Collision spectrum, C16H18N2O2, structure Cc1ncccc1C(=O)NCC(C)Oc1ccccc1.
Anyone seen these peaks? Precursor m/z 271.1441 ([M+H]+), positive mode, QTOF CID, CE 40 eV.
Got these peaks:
80.0502 ... 6 C5H6N+; 92.0500 ... 91 C6H6N+; 93.0577 ... 71 C6H7N+; 107.0732 ... 27 C7H9N+; 108.0699 ... 8 C6H8N2+; 118.0658 ... 7 C8H8N+; 120.0447 ... 100 C7H6NO+; 120.0811 ... 66 C8H10N+; 121.0888 ... 92 C8H11N+; 122.0601 ... 4 C7H8NO+; 134.0969 ... 16 C9H12N+; 135.0926 ... 25 C8H11N2+; 136.0640 ... 9 C7H8N2O+; 149.1078 ... 13 C9H13N2+; 163.0873 ... 96 C9H11N2O+; 177.1029 ... 15 C10H13N2O+
CCS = 165.0
